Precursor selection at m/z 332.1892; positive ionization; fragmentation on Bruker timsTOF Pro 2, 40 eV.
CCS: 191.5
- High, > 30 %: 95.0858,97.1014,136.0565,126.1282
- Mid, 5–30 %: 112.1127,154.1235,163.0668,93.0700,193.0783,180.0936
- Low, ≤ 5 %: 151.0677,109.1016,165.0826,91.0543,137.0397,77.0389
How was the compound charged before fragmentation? [M+H]+
Possible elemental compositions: C14H23F2N5O2 (-0.2 ppm), C15H27FN3O2P (-1.7 ppm), C17H22FN5O (+3.3 ppm), C12H25N7O2S (+8.7 ppm); 23 CHNOPSFCl formulas within 10 ppm
What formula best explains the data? C17H22FN5O
Main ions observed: 126.1282 C8H16N+, 97.1014 C7H13+, 95.0858 C7H11+
Q: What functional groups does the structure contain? amide, benzene ring, aryl fluoride
Canonical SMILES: Cc1cc(-c2nnn(CC(=O)NC3CCC(C)CC3)n2)ccc1F
